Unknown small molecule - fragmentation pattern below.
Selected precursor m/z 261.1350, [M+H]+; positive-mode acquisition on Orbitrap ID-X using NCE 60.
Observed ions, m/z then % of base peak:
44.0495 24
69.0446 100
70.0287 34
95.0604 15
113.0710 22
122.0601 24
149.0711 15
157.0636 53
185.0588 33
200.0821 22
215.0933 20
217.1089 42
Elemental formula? C13H16N4O2
Substructures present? alcohol, methoxy, aniline nitrogen, benzene ring, pyrimidine
Name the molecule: Cardiogenol C
Can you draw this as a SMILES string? COc1ccc(Nc2nccc(NCCO)n2)cc1
